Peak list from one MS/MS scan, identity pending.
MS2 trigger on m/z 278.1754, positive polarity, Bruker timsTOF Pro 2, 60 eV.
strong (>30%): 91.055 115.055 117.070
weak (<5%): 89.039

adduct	[M+H]+
formula	C16H23NO3
smiles	CC1COC(CO)CN1Cc1cccc2c1CCOC2
